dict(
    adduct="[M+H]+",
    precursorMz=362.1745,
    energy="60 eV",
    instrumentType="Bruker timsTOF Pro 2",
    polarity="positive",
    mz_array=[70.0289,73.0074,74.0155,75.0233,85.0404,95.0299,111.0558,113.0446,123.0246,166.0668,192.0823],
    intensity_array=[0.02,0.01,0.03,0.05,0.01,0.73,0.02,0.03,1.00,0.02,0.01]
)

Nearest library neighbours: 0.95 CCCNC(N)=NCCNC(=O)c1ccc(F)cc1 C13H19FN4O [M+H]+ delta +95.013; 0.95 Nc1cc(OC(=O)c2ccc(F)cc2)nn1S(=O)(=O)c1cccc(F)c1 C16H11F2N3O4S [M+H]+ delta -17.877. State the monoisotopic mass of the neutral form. 361.1663. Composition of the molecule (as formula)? C16H20FN7O2. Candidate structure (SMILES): CC(NC(=O)N1CCN(C(=O)c2cccc(F)c2)CC1)c1nnnn1C.
